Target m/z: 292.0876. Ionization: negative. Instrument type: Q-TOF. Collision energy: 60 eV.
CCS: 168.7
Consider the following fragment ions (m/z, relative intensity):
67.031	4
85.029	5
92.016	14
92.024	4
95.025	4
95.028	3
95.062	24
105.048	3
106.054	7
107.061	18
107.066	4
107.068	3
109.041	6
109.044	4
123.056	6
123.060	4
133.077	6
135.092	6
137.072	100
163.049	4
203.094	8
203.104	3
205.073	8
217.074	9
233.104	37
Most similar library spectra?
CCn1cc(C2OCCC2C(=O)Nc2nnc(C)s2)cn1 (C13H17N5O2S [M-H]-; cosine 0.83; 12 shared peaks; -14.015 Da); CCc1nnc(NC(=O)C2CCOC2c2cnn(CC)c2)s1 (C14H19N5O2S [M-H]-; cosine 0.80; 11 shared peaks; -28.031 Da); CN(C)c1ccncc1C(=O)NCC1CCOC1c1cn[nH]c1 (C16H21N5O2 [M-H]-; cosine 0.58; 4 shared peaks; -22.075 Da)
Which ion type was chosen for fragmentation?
[M-H]-
Computed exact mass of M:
293.0946
What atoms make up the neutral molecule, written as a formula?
C12H15N5O2S
Enter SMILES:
c1(NC(=O)C2CCOC2c2cnn(CC)c2)nncs1
